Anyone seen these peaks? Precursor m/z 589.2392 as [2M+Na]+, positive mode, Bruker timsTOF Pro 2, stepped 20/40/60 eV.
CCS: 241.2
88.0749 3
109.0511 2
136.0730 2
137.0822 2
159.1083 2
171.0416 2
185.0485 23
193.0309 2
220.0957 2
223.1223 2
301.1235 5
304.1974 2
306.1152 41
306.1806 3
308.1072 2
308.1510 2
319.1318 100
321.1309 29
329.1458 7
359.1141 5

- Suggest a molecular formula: C14H21NO3S
- Annotation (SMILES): c1(OC)cccc(CS(=O)C(C)C(=O)NCCC)c1
- Best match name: 2-[(3-methoxyphenyl)methanesulfinyl]-N-propylpropanamide
